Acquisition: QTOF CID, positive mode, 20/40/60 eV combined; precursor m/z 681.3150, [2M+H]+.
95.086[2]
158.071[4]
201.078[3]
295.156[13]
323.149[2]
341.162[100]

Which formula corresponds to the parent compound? C18H20N4O3
Formula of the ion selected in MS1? C36H41N8O6+
What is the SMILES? O=C(O)C12CCC(C(=O)NCc3cccc(-n4cncn4)c3)(CC1)C2
